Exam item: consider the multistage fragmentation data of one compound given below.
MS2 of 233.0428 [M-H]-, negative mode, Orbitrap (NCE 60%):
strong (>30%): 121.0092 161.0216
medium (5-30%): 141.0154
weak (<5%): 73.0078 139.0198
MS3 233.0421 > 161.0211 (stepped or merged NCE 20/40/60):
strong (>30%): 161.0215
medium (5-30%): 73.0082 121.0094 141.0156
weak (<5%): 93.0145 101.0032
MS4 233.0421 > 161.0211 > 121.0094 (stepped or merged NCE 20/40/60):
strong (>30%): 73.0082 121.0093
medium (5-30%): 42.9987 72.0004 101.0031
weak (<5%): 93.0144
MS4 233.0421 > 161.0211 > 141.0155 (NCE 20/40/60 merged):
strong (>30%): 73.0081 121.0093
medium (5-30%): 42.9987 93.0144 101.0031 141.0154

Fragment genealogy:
C10H8F3O3- -(FH5O3)-> C10H3F2- -(F2H2)-> C10H-
C10H8F3O3- -(FH5O3)-> C10H3F2- -(FH)-> C10H2F-
1. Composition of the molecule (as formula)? C10H9F3O3
2. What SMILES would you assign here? c1cc(C(F)(F)F)ccc1OC(C)C(=O)O
3. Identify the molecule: 2-[4-(trifluoromethyl)phenoxy]propanoic Acid
